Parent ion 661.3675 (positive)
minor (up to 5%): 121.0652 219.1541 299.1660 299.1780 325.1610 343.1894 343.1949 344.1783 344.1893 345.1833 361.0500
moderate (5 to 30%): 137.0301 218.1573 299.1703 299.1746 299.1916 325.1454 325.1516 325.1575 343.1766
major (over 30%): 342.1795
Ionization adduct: [2M+Na]+. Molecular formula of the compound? C17H25N3O3. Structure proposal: COc1ccc(C2CCCCCN2CCC(=O)NC(N)=O)cc1. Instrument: Bruker timsTOF Pro 2. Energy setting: 40 eV. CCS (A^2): 266.7.
